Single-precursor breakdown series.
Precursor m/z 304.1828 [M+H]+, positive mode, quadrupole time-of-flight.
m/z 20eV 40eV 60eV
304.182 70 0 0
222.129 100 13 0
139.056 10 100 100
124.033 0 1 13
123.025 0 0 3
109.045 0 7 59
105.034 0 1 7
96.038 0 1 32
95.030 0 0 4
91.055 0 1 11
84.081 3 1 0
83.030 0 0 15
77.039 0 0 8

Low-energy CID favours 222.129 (C13H17FNO+), whereas high-energy CID favours 139.056 (C8H8FO+).
Question: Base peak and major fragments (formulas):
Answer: 222.129 C13H17FNO+; 139.056 C8H8FO+; 109.045 C7H6F+; 96.038 C6H5F+; 83.030 C5H4F+
Question: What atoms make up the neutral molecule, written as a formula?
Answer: C17H22FN3O
Question: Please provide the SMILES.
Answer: C1CCN(Cc2cccc(OC)c2F)CC1n1cc(C)cn1
